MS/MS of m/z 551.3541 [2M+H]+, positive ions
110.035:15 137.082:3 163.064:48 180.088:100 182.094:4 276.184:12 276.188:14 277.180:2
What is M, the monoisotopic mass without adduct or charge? 275.1746. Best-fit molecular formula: C14H21N5O. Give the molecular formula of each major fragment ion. 276.184 C14H22N5O+; 180.088 C7H10N5O+; 137.082 C6H9N4+; 110.035 C4H4N3O+. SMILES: CC(C)C(NC(=O)Nc1ccn(CCC#N)n1)C1CC1. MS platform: Bruker timsTOF Pro 2. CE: 20/40/60 eV combined.
